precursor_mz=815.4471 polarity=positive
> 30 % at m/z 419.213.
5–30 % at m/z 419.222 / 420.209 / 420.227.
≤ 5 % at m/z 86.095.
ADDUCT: [2M+Na]+
FORMULA: C21H28N6O2
PRECURSOR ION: C42H56N12NaO4+
SMILES: Cn1cc(C(=O)N2CCN(C(=O)N3CCN(Cc4ccccc4)CC3)CC2)cn1
INSTRUMENT: Bruker timsTOF Pro 2
COLLISION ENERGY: 20 eV
CCS: 288.6
